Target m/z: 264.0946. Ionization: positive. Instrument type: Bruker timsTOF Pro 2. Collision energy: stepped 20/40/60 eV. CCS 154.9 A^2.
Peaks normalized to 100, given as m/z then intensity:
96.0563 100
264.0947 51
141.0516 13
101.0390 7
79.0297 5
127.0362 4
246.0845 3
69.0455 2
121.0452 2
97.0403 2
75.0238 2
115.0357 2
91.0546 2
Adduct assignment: [M+H]+. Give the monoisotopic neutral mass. 263.0870. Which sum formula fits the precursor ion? C13H12F2N3O+. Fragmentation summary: 141.0516 C8H7F2+, 127.0362 C7H5F2+, 101.0390 C8H5+. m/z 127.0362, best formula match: C7H5F2+. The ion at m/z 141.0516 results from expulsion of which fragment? C5H5N3O. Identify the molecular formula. C13H11F2N3O. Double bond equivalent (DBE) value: 9. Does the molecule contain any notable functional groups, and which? amide; benzene ring; aryl fluoride. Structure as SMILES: O=C(CCc1cccc(F)c1F)Nc1cnccn1. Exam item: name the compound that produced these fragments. 3-(2,3-difluorophenyl)-N-(pyrazin-2-yl)propanamide.
